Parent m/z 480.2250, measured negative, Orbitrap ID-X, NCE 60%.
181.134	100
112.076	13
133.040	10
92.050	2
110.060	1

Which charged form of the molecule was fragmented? [M+HCOO]-. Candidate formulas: C24H29N5O3 (-0.6 ppm), C19H30ClN9O (+1.4 ppm), C14H35FN5O7P (+2.3 ppm), C21H35F2NO4S (+3.0 ppm), C20H38Cl2F3NO (-3.3 ppm); 45 CHNOPSFCl formulas within 5 ppm. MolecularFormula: C24H29N5O3. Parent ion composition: C25H30N5O5-. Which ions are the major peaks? 112.076 C6H10NO-. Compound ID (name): N3-(CYCLOPROPYLMETHYL)-N1-{4-[(PHENYLCARBAMOYL)AMINO]PHENYL}PIPERIDINE-1,3-DICARBOXAMIDE. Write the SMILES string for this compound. O=C(Nc1ccccc1)Nc1ccc(NC(=O)N2CCCC(C(=O)NCC3CC3)C2)cc1.
